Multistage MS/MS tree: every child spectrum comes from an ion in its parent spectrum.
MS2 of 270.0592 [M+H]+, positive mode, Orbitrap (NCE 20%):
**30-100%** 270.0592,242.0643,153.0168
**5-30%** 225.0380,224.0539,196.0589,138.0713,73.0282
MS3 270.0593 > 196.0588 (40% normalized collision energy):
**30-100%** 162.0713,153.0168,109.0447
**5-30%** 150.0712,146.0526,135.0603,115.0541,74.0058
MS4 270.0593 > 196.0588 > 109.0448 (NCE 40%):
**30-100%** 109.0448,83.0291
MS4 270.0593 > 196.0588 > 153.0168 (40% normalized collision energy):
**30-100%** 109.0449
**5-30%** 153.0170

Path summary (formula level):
C12H13FNO3S+ -(C2H2O3)-> C10H11FNS+ -(C3H5NS)-> C7H6F+
C12H13FNO3S+ -(C2H2O3)-> C10H11FNS+ -(C2H5N)-> C8H6FS+
- Provide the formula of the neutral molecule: C12H12FNO3S
- Candidate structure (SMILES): O=C(O)C1CSC(Cc2ccc(F)cc2)C(=O)N1
